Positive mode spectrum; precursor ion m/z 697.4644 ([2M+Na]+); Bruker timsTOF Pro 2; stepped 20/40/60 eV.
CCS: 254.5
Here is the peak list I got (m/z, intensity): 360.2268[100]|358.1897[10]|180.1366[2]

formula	C18H31N3O3
smiles	Cc1noc(C)c1C(C)CNC(=O)NCC(C)(O)C1CCCCC1
